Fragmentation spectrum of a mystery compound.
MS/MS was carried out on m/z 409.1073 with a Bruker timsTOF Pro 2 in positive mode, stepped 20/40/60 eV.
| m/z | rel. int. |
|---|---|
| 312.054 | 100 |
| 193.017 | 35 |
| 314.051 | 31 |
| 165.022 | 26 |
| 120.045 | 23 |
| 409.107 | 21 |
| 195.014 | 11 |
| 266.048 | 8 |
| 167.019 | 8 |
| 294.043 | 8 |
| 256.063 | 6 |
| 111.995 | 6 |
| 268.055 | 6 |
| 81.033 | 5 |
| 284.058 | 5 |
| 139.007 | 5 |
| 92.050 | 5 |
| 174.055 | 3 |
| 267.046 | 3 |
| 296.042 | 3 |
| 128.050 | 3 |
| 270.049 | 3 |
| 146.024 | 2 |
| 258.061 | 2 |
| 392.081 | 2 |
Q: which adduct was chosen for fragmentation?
[M+H]+
Elemental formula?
C21H17ClN4O3
Candidate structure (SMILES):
c1ccc(NCc2cc(=O)n3cc(Cl)ccc3n2)c(C(=O)NCc2ccco2)c1
Known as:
2-[({7-chloro-4-oxo-4H-pyrido[1,2-a]pyrimidin-2-yl}methyl)amino]-N-[(furan-2-yl)methyl]benzamide
